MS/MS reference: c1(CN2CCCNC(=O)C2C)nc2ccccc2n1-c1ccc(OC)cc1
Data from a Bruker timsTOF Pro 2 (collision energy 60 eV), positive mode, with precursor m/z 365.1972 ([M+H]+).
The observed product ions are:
strong (>30%): 206.084 [C14H10N2+]
medium (5-30%): 182.085 [C12H10N2+] 193.077 [C13H9N2+] 194.084 [C13H10N2+] 205.077 [C14H9N2+] 210.080 [C13H10N2O+] 221.072 [C14H9N2O+] 222.080 [C14H10N2O+] 225.103 [C14H13N2O+] 237.103 [C15H13N2O+]
weak (<5%): 113.108 [C6H13N2+] 168.071 [C11H8N2+]
